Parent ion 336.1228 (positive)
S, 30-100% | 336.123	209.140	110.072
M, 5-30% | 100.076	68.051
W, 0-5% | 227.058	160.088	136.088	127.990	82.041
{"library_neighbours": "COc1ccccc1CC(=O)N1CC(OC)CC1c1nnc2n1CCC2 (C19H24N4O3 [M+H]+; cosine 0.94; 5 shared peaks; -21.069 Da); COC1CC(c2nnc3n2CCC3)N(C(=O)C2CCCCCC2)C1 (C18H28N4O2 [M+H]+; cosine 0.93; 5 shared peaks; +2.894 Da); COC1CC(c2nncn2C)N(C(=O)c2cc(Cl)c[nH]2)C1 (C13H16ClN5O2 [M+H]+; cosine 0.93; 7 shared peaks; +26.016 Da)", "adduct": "[M+H]+", "candidate_formulas": "C15H18ClN5O2 (+1.9 ppm), C13H23ClN3O3P (-3.1 ppm), C10H18ClF4N5O (+5.7 ppm), C9H23Cl2N5O4 (+8.4 ppm); 67 CHNOPSFCl formulas within 10 ppm", "formula": "C15H18ClN5O2", "groups": "amide, methoxy, pyrrolidine, aryl chloride", "smiles": "COC1CC(c2nnc3n2CCC3)N(C(=O)c2cc(Cl)c[nH]2)C1", "instrument": "Bruker timsTOF Pro 2", "collision_energy": "20/40/60 eV combined", "ccs": "180.8"}
